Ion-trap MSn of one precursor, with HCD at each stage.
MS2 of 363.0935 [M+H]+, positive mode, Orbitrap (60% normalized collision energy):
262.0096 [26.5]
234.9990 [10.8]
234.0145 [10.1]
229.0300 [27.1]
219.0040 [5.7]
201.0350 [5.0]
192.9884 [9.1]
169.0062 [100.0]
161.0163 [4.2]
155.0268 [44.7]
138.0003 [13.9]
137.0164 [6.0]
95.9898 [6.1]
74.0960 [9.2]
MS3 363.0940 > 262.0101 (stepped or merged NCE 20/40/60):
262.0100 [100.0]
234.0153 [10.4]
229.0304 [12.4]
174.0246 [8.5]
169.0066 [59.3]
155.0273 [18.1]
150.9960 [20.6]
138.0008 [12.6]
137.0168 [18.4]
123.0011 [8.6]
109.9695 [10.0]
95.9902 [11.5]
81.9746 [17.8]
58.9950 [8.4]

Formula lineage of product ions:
C16H19N4O2S2+ -(C5H11NO)-> C11H8N3OS2+
Formula: C16H18N4O2S2
Smiles: C(C)N(CC)C(=O)Cn1nc(-c2cccs2)c2sc(C)nc2c1=O
